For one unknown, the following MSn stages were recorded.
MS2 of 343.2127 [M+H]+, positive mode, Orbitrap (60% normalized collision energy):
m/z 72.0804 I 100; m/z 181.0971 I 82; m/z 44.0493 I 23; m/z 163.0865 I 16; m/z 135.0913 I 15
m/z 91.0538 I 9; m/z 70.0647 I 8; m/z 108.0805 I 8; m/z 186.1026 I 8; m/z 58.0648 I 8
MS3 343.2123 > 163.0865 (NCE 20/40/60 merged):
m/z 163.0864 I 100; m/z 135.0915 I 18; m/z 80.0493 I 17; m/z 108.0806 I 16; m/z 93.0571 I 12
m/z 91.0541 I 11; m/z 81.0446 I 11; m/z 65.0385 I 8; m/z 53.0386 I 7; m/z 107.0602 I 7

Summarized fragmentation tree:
C19H27N4O2+ -(C10H16N2O)-> C9H11N2O+
Question: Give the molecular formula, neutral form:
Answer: C19H26N4O2
Question: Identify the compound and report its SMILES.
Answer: CC(C)(C)OC(=O)N1CCCN(c2[nH]ncc2-c2ccccc2)CC1
